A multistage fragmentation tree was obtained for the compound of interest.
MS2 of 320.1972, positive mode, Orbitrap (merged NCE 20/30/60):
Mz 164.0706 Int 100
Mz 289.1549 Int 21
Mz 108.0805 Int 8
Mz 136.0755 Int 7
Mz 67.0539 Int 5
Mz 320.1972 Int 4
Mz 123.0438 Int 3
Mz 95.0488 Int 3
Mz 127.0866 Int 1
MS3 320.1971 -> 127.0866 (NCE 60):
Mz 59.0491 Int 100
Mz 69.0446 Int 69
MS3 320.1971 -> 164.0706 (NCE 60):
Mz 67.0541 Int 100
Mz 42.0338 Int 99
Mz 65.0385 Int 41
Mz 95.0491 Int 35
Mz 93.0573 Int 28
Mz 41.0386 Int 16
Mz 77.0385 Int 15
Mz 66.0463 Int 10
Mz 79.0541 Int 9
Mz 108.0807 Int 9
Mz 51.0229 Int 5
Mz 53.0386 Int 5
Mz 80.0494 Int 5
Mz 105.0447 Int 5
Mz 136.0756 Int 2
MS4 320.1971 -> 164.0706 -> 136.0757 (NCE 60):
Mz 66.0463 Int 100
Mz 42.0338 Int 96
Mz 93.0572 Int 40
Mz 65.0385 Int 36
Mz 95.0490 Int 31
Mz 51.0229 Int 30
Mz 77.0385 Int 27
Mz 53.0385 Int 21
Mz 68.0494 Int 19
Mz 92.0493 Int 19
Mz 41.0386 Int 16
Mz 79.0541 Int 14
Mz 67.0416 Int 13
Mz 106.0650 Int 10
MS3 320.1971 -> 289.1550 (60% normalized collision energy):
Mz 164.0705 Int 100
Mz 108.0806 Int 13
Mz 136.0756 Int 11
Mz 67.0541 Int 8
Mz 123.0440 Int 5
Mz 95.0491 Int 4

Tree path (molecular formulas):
C17H26N3O3+ -(C11H15NO2)-> C6H11N2O+
C17H26N3O3+ -(C8H16N2O)-> C9H10NO2+ -(CO)-> C8H10NO+
C17H26N3O3+ -(CH5N)-> C16H21N2O3+
adduct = [M+H]+
formula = C17H25N3O3
smiles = CCc1cc(C(=O)N(CC(=O)NC)CC2CCC2)cn(C)c1=O
name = 2-[N-(cyclobutylmethyl)-1-(5-ethyl-1-methyl-6-oxo-1,6-dihydropyridin-3-yl)formamido]-N-methylacetamide
